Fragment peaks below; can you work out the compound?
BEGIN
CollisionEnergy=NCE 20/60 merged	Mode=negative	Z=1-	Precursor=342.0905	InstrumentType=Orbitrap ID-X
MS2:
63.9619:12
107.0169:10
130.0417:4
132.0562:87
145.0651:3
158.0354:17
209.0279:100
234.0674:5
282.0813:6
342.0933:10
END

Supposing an [M-H]- ion, M works out to 342.0905 + 1.0073 = 343.0978 Da.
We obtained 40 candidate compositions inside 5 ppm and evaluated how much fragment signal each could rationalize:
C17H14FN3O4 +2.7 ppm, 95%
C17H17N3O3S -3.7 ppm, 100%
C13H19ClN5O2P +3.8 ppm, 89%
C15H11F2N7O -4.5 ppm, 93%
Unlike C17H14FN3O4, C17H17N3O3S can explain m/z 63.9619, namely as O2S-.
Formula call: C17H17N3O3S | -3.7 ppm | RDBE 11
Annotated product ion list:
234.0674 C14H8N3O-, loss of C3H8O2S
209.0279 C10H9O3S-, loss of C7H7N3
158.0354 C8H4N3O-, loss of C9H12O2S
132.0562 C7H6N3-, loss of C10H10O3S
107.0169 C3H7O2S-, loss of C14H9N3O
63.9619 O2S-, loss of C17H16N3O
Cleaved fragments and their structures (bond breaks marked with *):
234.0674 *c1ccccc1C(=O)Nc1nc2ccccc2[nH]1
209.0279 *C(=O)c1ccccc1S(=O)(=O)CCC
158.0354 *C(=O)Nc1nc2ccccc2[nH]1
132.0562 *Nc1nc2ccccc2[nH]1
What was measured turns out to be c1(C(=O)Nc2nc3ccccc3[nH]2)ccccc1S(=O)(=O)CCC, i.e. C17H17N3O3S.
